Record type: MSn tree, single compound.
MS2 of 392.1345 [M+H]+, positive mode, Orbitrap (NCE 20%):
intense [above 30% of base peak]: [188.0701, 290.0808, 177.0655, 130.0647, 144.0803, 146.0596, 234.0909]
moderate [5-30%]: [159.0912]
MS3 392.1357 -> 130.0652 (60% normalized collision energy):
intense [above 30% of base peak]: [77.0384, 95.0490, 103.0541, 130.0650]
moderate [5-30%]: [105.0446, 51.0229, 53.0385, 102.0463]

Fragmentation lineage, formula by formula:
C20H18N5O4+ -(C11H10N4O4)-> C9H8N+
{"formula": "C20H17N5O4", "smiles": "O=C(Cn1nnc2ccccc2c1=O)NC(Cc1c[nH]c2ccccc12)C(=O)O"}
